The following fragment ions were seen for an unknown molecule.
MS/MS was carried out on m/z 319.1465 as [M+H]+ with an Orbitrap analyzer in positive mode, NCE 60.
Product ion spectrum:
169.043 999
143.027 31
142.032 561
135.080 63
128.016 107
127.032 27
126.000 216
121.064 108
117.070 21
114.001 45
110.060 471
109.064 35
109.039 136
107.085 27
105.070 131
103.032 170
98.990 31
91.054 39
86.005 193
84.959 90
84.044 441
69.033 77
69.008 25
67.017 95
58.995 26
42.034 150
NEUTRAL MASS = 318.1402
PRECURSOR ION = C17H23N2O2S+
FRAGMENTS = 169.043 C7H9N2OS+; 126.000 C5H4NOS+; 121.064 C8H9O+; 109.039 C5H5N2O+; 105.070 C8H9+
DIAGNOSTIC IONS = 91.054 = benzyl/tropylium
FORMULA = C17H22N2O2S
RDBE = 8
GROUPS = thioether, benzene ring, pyrimidine
SMILES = Cc1ccc(C(C)C)c(OCCSc2nc(=O)cc(C)[nH]2)c1
